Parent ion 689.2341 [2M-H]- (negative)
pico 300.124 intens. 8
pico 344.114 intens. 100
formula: C18H19NO6
fragments: 344.114 C18H18NO6-; 300.124 C17H18NO4-
smiles: CC(C)(CNC(=O)c1ccc(C(=O)O)o1)c1ccc2c(c1)OCCO2
instrument: Bruker timsTOF Pro 2
collision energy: 20 eV
ccs: 259.4
